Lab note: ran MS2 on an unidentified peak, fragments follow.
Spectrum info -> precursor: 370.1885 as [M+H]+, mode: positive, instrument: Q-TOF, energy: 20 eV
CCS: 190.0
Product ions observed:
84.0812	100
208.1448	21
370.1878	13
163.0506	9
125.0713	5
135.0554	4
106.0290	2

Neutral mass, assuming [M+H]+: 370.1885 - 1.0073 = 369.1812 Da.
My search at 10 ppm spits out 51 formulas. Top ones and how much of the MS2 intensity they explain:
C16H24FN5O4 0.0 ppm, 100%
C17H28N3O4P -1.4 ppm, 100%
C18H28ClN3O3 -1.9 ppm, 100%
C19H23N5O3 +3.1 ppm, 100%
C14H24ClN9O +5.4 ppm, 100%
Equal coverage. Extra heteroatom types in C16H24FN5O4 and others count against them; C19H23N5O3 stands (+3.1 ppm, RDBE 11).
Main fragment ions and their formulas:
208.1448 C11H18N3O+, loss of C8H6N2O2
163.0506 C8H7N2O2+, loss of C11H17N3O
135.0554 C7H7N2O+, loss of C12H17N3O2
125.0713 C6H9N2O+, loss of C13H15N3O2
84.0812 C5H10N+, loss of C14H14N4O3; tetrahydropyridinium (piperidine type)
These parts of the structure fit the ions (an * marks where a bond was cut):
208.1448 *N1CCCCC1c1nnc(C2CCC2)o1
163.0506 *C(=O)CNC(=O)c1cccnc1
135.0554 *CNC(=O)c1cccnc1
125.0713 *c1nnc(C2CCC2)o1
So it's N1(C(=O)CNC(=O)c2cccnc2)CCCCC1c1nnc(C2CCC2)o1, which fits C19H23N5O3.
